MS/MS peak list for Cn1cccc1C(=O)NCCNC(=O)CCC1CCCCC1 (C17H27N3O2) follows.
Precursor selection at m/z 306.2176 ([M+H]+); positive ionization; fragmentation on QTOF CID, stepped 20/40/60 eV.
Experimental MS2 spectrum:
strong (>30%): 108.0446
medium (5-30%): 80.0495 87.0553 121.1013 151.0870 181.1705 225.1603
weak (<5%): 82.0652 93.0699 168.1140 182.1544 306.2180
